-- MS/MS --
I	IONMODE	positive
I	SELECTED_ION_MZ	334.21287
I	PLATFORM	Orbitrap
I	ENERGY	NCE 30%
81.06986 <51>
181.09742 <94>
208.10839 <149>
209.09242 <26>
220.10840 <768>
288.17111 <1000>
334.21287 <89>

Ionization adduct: [M+H]+
Which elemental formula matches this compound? C18H27N3O3
Putative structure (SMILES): CCOC1(C)CCN(C(=O)c2cc(N3CCOCC3)ccn2)CC1
